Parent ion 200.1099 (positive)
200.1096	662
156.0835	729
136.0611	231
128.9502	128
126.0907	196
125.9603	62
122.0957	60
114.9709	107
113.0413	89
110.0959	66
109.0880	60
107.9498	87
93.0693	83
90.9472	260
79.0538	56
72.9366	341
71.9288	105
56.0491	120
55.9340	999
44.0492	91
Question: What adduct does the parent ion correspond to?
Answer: [M+H]+
Question: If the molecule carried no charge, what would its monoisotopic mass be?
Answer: 199.1031
Question: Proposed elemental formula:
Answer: C10H17NOS
Question: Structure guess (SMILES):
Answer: CC1OC2(CS1)CN1CCC2CC1
Question: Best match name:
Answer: Cevimeline
Question: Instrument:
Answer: Orbitrap ID-X
Question: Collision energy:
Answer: 45% (normalized)
